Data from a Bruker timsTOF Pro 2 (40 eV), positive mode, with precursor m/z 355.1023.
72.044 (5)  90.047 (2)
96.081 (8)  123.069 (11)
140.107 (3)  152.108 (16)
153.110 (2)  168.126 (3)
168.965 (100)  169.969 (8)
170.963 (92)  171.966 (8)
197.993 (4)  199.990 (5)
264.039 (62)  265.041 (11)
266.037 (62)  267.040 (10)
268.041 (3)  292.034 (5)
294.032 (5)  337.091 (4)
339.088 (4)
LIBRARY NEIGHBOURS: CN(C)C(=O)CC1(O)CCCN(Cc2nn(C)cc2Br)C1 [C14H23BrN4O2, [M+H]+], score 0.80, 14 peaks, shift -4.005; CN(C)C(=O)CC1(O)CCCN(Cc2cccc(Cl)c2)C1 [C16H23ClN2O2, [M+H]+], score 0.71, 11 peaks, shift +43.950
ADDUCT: [M+H]+
NEUTRAL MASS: 354.0943
FORMULA: C16H23BrN2O2
FRAGMENTS: 337.091 C16H22BrN2O+; 292.034 C14H15BrNO+; 264.039 C13H15BrN+; 168.965 C7H6Br+; 152.108 C9H14NO+; 123.069 C7H9NO+; 96.081 C6H10N+; 72.044 C3H6NO+
SMILES: c1(Br)ccccc1CN1CCCC(O)(CC(=O)N(C)C)C1
NAME: 2-{1-[(2-bromophenyl)methyl]-3-hydroxypiperidin-3-yl}-N,N-dimethylacetamide
